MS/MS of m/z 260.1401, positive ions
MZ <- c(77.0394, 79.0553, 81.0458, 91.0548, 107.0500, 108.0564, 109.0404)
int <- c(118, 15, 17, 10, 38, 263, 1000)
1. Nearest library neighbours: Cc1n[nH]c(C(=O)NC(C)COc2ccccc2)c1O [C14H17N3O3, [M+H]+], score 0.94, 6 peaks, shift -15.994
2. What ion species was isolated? [M+H]+
3. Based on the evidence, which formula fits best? C14H17N3O2
4. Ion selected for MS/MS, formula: C14H18N3O2+
5. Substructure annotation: amide; benzene ring; pyrazole
6. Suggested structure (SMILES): Cc1cc(C(=O)NC(C)COc2ccccc2)[nH]n1
7. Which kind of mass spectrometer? Bruker timsTOF Pro 2
8. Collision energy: 60 eV
9. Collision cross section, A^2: 161.6
